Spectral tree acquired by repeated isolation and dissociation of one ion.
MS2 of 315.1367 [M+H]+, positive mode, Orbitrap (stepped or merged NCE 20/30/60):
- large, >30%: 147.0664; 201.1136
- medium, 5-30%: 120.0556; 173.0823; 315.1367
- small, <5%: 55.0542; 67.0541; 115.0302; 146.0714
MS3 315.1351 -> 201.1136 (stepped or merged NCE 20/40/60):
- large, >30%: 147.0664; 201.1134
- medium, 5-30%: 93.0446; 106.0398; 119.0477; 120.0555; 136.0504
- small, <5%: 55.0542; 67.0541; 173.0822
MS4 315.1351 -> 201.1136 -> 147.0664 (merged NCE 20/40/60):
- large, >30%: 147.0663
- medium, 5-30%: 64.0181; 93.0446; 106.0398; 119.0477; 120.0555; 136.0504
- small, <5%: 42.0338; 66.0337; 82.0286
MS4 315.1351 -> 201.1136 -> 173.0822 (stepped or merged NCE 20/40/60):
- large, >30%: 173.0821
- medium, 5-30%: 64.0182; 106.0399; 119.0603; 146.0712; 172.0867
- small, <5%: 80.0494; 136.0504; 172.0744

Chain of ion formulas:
C15H16FN6O+ -(C4H3FN2O)-> C11H13N4+ -(C4H6)-> C7H7N4+
C15H16FN6O+ -(C4H3FN2O)-> C11H13N4+ -(C2H4)-> C9H9N4+
Deduce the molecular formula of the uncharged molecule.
C15H15FN6O
Output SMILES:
Fc1cnc(OC2CCN(c3nccn4nccc34)CC2)nc1
Which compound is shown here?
5-fluoro-2-[(1-{pyrazolo[1,5-a]pyrazin-4-yl}piperidin-4-yl)oxy]pyrimidine
